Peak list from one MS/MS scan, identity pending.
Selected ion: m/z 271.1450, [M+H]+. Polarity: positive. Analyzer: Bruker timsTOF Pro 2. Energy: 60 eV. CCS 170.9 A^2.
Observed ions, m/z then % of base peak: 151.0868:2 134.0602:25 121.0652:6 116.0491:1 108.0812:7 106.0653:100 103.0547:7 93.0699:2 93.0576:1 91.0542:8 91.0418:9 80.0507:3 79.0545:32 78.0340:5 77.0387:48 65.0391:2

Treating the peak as [M+H]+ leaves a neutral of 271.1450 - 1.0073 = 270.1377 Da.
At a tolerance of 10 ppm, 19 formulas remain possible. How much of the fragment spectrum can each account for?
C13H19FN2O3 -0.9 ppm, 100%
C16H18N2O2 +3.3 ppm, 99%
C11H19ClN6 +6.5 ppm, 89%
C9H15FN8O +9.0 ppm, 100%
C13H22N2O2S -9.2 ppm, 99%
Candidate C16H18N2O2 preferred (+3.3 ppm, RDBE 9); candidates such as C13H19FN2O3 achieve the same coverage only with more heteroatom kinds.
Annotated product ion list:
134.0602 C8H8NO+, loss of C8H11NO
121.0652 C8H9O+, loss of C8H10N2O
108.0812 C7H10N+, loss of C9H9NO2
106.0653 C7H8N+, loss of C9H11NO2
103.0547 C8H7+, loss of C8H12N2O2
91.0542 C7H7+, loss of C9H12N2O2
91.0418 C6H5N+, loss of C10H14NO2
79.0545 C6H7+, loss of C10H12N2O2
77.0387 C6H5+, loss of C10H14N2O2
Likely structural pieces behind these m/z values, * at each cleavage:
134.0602 *C(=O)c1ccc(C)nc1C
121.0652 *C1CCCc2occc21
108.0812 *c1ccc(C)nc1C
106.0653 *c1ccc(C)nc1C
All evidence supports C16H18N2O2 with the connectivity c12occc1C(NC(=O)c1ccc(C)nc1C)CCC2.
